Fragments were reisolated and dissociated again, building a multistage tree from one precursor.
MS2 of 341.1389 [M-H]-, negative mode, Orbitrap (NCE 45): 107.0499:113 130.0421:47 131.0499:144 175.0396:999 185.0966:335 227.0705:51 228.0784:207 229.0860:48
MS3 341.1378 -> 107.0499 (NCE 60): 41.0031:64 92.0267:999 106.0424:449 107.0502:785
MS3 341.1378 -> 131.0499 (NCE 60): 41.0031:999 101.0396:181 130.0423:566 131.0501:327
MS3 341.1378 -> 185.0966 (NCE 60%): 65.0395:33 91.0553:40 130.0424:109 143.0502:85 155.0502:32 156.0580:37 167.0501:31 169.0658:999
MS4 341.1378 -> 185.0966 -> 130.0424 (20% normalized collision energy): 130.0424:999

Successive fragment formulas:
C20H21O5- -(C13H14O4)-> C7H7O-
C20H21O5- -(C11H14O4)-> C9H7O-
C20H21O5- -(C7H8O4)-> C13H13O- -(C4H7)-> C9H6O-
formula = C20H22O5
smiles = C(=C)C(C)(CC1CC(C)C(=O)O1)c1c(O)c2c(C)cccc2oc1=O
